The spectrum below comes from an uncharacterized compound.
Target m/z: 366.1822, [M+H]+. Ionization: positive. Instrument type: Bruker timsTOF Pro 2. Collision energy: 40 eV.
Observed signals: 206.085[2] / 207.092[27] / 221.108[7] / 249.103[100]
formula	C21H23N3O3
smiles	O=C(CCc1nc2ccccc2n1-c1ccccc1)NCC1COCCO1
